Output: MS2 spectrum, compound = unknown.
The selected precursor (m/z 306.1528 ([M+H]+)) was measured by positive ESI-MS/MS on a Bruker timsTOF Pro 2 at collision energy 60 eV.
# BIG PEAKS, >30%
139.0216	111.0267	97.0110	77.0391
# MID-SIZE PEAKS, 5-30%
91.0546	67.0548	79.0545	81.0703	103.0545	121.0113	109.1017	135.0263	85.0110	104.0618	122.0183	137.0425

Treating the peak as [M+H]+ leaves a neutral of 306.1528 - 1.0073 = 305.1455 Da.
Searched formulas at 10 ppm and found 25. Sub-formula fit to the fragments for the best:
C17H23NO2S +1.9 ppm, 100%
C12H24ClN5S +4.7 ppm, 93%
C10H20FN7OS +6.9 ppm, 100%
Tie-break: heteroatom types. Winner C17H23NO2S (+1.9 ppm, RDBE 7); runner-up C10H20FN7OS needs more element kinds.
Breaking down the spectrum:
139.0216 C7H7OS+, loss of C10H17NO
111.0267 C6H7S+, loss of C11H17NO2
97.0110 C5H5S+, loss of C12H19NO2
91.0546 C7H7+, loss of C10H17NO2S
77.0391 C6H5+, loss of C11H19NO2S
Substructure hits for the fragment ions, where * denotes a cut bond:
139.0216 *C1OCCc2ccsc21
111.0267 *CCc1ccsc1*
97.0110 *Cc1ccsc1*
Solution: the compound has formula C17H23NO2S and SMILES O=C(CC1OCCc2ccsc21)NCC1CCCC2CC12.
